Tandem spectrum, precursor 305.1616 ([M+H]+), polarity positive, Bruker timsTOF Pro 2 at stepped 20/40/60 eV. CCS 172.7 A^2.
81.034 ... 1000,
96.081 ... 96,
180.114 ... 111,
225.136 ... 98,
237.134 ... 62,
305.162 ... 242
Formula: C15H20N4O3
Smiles: n1c(C)noc1CN1CCCCC(NCc2ccco2)C1=O
